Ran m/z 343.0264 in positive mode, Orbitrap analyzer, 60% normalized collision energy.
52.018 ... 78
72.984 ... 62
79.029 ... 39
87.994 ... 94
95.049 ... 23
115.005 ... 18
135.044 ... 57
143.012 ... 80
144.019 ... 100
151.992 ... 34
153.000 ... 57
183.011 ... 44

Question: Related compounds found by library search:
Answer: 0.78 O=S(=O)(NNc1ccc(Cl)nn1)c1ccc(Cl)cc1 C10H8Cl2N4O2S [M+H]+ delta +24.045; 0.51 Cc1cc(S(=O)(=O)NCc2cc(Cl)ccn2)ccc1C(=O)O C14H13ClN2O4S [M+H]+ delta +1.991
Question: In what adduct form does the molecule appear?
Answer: [M+H]+
Question: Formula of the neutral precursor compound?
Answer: C12H11ClN4O4S
Question: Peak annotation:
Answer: 183.011 C8H7O3S+; 143.012 C4H4ClN4+; 135.044 C8H7O2+; 115.005 C4H4ClN2+; 95.049 C6H7O+; 79.029 C4H3N2+
Question: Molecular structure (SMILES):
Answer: COC(=O)c1ccccc1S(=O)(=O)NNc1ccc(Cl)nn1
